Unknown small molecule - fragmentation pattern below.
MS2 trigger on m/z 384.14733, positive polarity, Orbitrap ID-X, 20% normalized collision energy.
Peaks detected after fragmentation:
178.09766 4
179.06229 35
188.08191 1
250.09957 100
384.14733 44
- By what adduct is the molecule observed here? [M+H]+
- Theoretical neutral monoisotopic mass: 383.1401
- Precursor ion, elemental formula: C21H23ClN3O2+
- Fragment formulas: 250.09957 C14H17ClNO+; 179.06229 C11H12Cl+; 178.09766 C9H12N3O+
- Fragment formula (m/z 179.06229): C11H12Cl+
- Loss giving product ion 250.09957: C7H6N2O
- What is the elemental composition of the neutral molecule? C21H22ClN3O2
- Number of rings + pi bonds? 12
- Moieties: amide, benzene ring, furan, pyrazole, aryl chloride
- SMILES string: c1c(-c2ccco2)cnn1CCNC(=O)C1(c2ccc(Cl)cc2)CCCC1
